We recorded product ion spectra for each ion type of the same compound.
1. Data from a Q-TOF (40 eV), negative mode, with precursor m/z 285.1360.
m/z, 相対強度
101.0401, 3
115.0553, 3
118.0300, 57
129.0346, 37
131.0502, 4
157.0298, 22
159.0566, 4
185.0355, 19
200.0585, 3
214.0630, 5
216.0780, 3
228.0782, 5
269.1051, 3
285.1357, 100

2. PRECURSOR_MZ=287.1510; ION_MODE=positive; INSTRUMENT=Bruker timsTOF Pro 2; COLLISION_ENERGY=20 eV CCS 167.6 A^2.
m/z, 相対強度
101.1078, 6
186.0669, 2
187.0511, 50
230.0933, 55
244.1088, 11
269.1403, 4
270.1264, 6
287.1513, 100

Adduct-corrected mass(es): 286.1433 from 285.1360 as [M-H]-, 286.1437 from 287.1510 as [M+H]+.
1. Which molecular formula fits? C15H18N4O2
2. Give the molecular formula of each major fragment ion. from the [M+H]+ precursor, 270.1264 C15H16N3O2+, 244.1088 C13H14N3O2+, 230.0933 C12H12N3O2+, 187.0511 C10H7N2O2+, 101.1078 C5H13N2+
3. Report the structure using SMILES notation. CC1CN(C(=O)c2cc(-c3ccccc3O)[nH]n2)CCN1
